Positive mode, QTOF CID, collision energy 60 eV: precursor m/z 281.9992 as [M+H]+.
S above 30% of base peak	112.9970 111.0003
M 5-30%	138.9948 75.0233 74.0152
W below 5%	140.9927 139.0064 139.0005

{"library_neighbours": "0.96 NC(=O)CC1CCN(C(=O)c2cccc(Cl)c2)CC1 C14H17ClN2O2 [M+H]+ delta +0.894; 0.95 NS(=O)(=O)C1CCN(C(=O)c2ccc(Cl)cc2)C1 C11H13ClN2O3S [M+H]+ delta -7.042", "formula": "C12H8ClNO3S", "smiles": "O=C(O)c1csc(NC(=O)c2ccc(Cl)cc2)c1"}
